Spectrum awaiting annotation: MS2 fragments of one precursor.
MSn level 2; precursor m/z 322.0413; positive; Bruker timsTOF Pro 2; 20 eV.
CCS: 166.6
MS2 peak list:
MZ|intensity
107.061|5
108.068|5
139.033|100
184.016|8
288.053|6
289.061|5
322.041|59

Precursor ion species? [M+H]+. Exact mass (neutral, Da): 321.0330. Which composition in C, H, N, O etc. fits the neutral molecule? C10H10F3N5S2. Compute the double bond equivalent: 7. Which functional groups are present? aniline nitrogen; thioether; pyridine; trifluoromethyl. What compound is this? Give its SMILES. Nc1cccc(CSc2nnc(NCC(F)(F)F)s2)n1.
